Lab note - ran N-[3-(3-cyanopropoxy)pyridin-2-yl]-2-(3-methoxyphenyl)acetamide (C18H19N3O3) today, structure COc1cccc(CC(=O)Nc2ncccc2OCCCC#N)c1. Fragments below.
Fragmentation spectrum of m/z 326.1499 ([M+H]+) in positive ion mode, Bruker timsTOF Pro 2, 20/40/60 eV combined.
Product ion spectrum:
91.055:7[C7H7+] 93.045:4[C5H5N2+] 94.029:4[C5H4NO+] 110.048:13[C5H6N2O+] 111.056:31[C5H7N2O+] 121.065:26[C8H9O+] 161.071:2[C9H9N2O+] 178.098:57[C9H12N3O+] 308.140:8[C18H18N3O2+] 326.151:100[C18H20N3O3+]
CCS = 173.1
